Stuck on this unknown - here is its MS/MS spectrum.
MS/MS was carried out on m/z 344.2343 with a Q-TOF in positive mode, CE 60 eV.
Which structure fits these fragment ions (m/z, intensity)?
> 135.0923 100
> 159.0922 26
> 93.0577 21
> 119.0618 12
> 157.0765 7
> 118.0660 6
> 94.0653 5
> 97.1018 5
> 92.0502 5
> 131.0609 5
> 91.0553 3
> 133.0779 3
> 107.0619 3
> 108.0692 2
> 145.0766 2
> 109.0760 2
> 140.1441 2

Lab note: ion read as [M+H]+, so M = 344.2343 - 1.0073 = 343.2270 Da.
My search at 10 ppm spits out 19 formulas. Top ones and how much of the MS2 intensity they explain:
C13H29N9S +1.1 ppm, 81%
C20H29N3O2 +3.0 ppm, 100%
C15H27F2N7 -7.5 ppm, 81%
C13H26FN9O +7.5 ppm, 81%
Formula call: C20H29N3O2 | +3.0 ppm | RDBE 8
Assigned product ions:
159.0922 C10H11N2+, loss of C10H19NO2
157.0765 C10H9N2+, loss of C10H21NO2
135.0923 C8H11N2+, loss of C12H19NO2
119.0618 C7H7N2+, loss of C13H23NO2
118.0660 C8H8N+, loss of C12H22N2O2
97.1018 C7H13+, loss of C13H17N3O2
94.0653 C6H8N+, loss of C14H22N2O2
93.0577 C6H7N+, loss of C14H23N2O2
92.0502 C6H6N+, loss of C14H24N2O2
Fragment-to-structure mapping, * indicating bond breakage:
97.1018 *C1CCC(C)CC1
94.0653 *Nc1ccccc1*
93.0577 *Nc1ccccc1*
92.0502 *Nc1ccccc1*
All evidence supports C20H29N3O2 with the connectivity CC1CCC(N(C)CC(=O)N2c3ccccc3NC(=O)CC2C)CC1.
